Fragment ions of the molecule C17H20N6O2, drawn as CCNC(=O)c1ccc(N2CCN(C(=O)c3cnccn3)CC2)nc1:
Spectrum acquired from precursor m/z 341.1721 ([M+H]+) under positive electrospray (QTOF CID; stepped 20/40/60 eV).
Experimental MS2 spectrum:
79.0295 | 18 "C4H3N2+"; 106.0402 | 7 "C5H4N3+"; 107.0245 | 6 "C5H3N2O+"; 119.0607 | 4 "C7H7N2+"; 147.0556 | 7 "C8H7N2O+"; 149.0714 | 3 "C8H9N2O+"; 150.0670 | 8 "C7H8N3O+"; 176.0824 | 16 "C9H10N3O+"; 192.1133 | 6 "C10H14N3O+"; 296.1146 | 100 "C15H14N5O2+"; 341.1727 | 5 "C17H21N6O2+"
Collision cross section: 182.0
